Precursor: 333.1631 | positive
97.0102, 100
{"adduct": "[M+H]+", "formula": "C18H24N2O2S", "fragments": "97.0102 C5H5S+", "smiles": "c1csc(COc2ccc(CNCCN3CCOCC3)cc2)c1", "instrument": "Orbitrap ID-X", "collision_energy": "60% (normalized)"}
